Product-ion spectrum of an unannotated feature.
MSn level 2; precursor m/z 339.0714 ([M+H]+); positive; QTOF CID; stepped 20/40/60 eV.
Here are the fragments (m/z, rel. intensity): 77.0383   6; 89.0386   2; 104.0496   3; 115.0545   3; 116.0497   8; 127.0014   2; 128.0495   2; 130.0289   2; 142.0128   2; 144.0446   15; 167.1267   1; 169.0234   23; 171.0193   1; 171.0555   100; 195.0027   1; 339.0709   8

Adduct [M+H]+ -> M = 339.0714 - 1.0073 = 338.0641 Da
Considering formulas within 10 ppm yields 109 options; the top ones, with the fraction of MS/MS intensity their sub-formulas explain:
C10H11N8O4P +0.1 ppm, 99%
C11H11ClN8O3 -0.4 ppm, 99%
C17H11FN4OS +1.1 ppm, 99%
C16H10N4O5 -2.9 ppm, 99%
Tied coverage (C17H11FN4OS / C16H10N4O5). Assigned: C17H11FN4OS | +1.1 ppm | RDBE 14
Going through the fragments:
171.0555 C10H7N2O+, loss of C7H5FN2S
169.0234 C7H6FN2S+, loss of C10H6N2O
77.0383 C6H5+, loss of C11H7FN4OS; phenyl
Cleaved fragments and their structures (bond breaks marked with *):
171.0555 *C(=O)c1c[nH]nc1-c1ccccc1
169.0234 *Nc1nc2ccc(F)cc2s1
77.0383 *c1ccccc1
Best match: O=C(Nc1nc2ccc(F)cc2s1)c1c[nH]nc1-c1ccccc1 [C17H11FN4OS]
